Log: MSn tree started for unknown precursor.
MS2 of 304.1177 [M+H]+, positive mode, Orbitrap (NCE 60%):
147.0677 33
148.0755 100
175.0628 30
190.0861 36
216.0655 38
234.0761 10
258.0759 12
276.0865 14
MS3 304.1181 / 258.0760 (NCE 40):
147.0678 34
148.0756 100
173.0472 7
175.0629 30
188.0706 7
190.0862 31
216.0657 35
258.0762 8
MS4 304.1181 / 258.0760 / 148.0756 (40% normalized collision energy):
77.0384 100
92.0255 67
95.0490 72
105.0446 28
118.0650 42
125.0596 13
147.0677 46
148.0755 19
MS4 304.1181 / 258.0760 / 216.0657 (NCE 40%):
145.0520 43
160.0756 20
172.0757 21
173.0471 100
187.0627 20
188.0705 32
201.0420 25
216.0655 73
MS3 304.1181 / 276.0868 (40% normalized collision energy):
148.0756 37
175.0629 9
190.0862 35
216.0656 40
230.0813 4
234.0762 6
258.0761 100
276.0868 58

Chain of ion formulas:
C16H18NO5+, minus C2H6O gives C14H12NO4+, minus C2H2O gives C12H10NO3+
C16H18NO5+, minus C2H4 gives C14H14NO5+
What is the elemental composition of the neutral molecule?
C16H17NO5
Structure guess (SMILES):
C(=O)(OCC)c1c(O)cc(=O)n(-c2ccc(OC)cc2)c1C
